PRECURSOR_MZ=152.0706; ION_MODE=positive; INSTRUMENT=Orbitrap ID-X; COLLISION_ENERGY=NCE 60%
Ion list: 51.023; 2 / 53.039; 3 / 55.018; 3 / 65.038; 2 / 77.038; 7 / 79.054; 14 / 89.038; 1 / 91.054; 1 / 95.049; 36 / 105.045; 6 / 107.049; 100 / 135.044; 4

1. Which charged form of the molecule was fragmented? [M+H]+
2. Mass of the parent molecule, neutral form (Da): 151.0633
3. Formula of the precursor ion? C8H10NO2+
4. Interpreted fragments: 135.044 C8H7O2+, 107.049 C7H7O+, 95.049 C6H7O+, 79.054 C6H7+, 77.038 C6H5+
5. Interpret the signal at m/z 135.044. C8H7O2+
6. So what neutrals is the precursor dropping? H3N (ammonia) to 135.044
7. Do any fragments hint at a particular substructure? 77.038 = phenyl
8. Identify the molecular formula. C8H9NO2
9. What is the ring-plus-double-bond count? 5
10. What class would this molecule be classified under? Benzenoids > Benzene and substituted derivatives > Benzoic acids and derivatives
11. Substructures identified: carboxylic acid; primary amine; benzene ring
12. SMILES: NCc1ccc(C(=O)O)cc1
13. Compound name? 4-(Aminomethyl)benzoic acid
